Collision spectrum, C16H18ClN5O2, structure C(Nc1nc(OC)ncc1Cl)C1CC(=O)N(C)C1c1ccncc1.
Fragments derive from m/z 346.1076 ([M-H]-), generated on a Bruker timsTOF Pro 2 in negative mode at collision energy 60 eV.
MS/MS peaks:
Tall, 30-100% | 107.013 / 158.012 [C5H5ClN3O-]
Medium, 5-30% | 142.989 / 122.035 [C5H4N3O-]
Short, 0-5% | 158.048 / 118.066 [C8H8N-] / 116.050 [C8H6N-]
